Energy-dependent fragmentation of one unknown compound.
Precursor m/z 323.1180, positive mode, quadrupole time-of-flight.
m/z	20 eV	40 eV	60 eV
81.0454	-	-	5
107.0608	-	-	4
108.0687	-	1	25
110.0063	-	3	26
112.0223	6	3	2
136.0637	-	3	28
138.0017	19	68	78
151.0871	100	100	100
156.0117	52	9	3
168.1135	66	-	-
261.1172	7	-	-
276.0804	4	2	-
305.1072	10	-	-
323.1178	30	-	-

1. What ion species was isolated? [M+H]+
2. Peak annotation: 305.1072 C14H17N4O2S+, 168.1135 C8H14N3O+, 156.0117 C6H6NO2S+, 151.0871 C8H11N2O+, 138.0017 C6H4NOS+, 136.0637 C7H8N2O+, 110.0063 C5H4NS+, 108.0687 C6H8N2+
3. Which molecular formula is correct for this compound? C14H18N4O3S
4. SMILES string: CC(C)c1cc(C(=O)NCCc2nc(C(=O)O)cs2)nn1C
